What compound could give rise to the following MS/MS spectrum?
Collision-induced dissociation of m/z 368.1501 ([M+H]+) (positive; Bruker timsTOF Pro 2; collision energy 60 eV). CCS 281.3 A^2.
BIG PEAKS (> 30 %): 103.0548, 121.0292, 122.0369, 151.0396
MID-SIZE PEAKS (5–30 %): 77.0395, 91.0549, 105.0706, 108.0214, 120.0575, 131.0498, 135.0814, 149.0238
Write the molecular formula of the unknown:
C21H21NO5
Resolved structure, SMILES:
C=CCOc1ccc(C(=O)NC2(C(=O)O)Cc3ccccc3C2)cc1OC
